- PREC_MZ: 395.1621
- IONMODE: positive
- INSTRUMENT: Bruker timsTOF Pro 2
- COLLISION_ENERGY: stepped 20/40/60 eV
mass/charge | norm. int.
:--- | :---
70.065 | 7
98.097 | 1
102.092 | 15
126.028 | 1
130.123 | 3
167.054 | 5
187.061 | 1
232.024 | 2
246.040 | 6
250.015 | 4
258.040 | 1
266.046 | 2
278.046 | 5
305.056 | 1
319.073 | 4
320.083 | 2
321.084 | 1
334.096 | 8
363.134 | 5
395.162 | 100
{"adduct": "[M+H]+", "neutral_mass": "394.1538", "fragments": "334.096 C14H17F3N2O2S+, 102.092 C5H12NO+, 70.065 C4H8N+", "formula": "C17H25F3N2O3S", "groups": "sulfone, methoxy, tertiary amine, aniline nitrogen, benzene ring, piperazine, trifluoromethyl", "smiles": "CCC1CN(c2ccc(S(C)(=O)=O)cc2C(F)(F)F)CCN1CCOC"}
